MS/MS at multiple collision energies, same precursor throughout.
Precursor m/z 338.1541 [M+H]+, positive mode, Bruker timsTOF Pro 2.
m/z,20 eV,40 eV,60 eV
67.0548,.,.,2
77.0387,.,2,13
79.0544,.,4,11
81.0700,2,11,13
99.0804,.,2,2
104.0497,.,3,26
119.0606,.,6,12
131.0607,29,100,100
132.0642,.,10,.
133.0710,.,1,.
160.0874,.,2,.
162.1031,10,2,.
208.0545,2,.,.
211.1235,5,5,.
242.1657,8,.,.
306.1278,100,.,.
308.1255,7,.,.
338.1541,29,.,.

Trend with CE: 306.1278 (C15H20N3O2S+) dominant early, 131.0607 (C8H7N2+) dominant late.
Question: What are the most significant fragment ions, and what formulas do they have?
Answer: 306.1278 C15H20N3O2S+; 131.0607 C8H7N2+; 119.0606 C7H7N2+; 81.0700 C6H9+; 79.0544 C6H7+; 77.0387 C6H5+
Question: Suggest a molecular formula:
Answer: C16H23N3O3S
Question: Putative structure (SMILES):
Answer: C1CCCC1(CS(=O)(=O)N(C)Cc1nc2ccccc2[nH]1)OC
